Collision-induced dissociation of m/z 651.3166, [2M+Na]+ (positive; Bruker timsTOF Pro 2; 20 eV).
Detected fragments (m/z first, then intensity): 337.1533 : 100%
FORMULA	C18H22N2O3
FRAGMENTS	337.1533 C18H22N2NaO3+
RDBE	9
